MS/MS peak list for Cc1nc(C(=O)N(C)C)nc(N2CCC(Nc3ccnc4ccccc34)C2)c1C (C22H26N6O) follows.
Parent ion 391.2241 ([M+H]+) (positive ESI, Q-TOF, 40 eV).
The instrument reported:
**Intense, above 30% of base peak** 174.1033 [C10H12N3+], 247.1561 [C13H19N4O+], 391.2245 [C22H27N6O+]
**Moderate, 5-30%** 145.0765 [C9H9N2+], 157.0768 [C10H9N2+], 197.1078 [C13H13N2+], 219.1247 [C11H15N4O+], 290.1393 [C17H16N5+], 318.1713 [C19H20N5+]
